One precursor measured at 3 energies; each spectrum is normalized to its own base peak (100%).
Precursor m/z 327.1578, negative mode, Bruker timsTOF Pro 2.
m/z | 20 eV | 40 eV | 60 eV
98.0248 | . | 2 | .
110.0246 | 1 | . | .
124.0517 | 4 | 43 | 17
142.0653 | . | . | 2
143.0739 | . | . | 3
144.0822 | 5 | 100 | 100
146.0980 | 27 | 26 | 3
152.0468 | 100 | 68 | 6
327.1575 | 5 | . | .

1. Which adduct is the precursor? [M-H]-
2. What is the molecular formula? C16H20N6O2
3. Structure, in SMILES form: Cc1cc2c(cc1C)N(C(=O)C(C)NC(=O)Cn1cnnn1)CC2
